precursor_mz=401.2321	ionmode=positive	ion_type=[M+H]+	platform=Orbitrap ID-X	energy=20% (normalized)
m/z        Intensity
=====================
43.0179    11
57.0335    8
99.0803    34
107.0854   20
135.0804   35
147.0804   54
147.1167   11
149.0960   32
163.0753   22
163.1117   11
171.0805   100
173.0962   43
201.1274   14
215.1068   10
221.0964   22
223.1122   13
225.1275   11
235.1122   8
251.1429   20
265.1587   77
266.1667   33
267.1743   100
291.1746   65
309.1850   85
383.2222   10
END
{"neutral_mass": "400.2250", "precursor_ion": "C24H33O5+", "fragments": "309.1850 C21H25O2+; 291.1746 C21H23O+; 267.1743 C19H23O+; 265.1587 C19H21O+; 171.0805 C12H11O+", "formula": "C24H32O5", "rdbe": "9", "class": "Steroids and steroid derivatives / Pregnane steroids", "groups": "ester, ketone, alcohol, steroid-type tetracycle", "smiles": "O=C(CC)OC1(C(C)=O)CCC2C3CCC4=CC(=O)C=CC4(C)C3C(O)CC21C", "name": "deprodone propionate"}
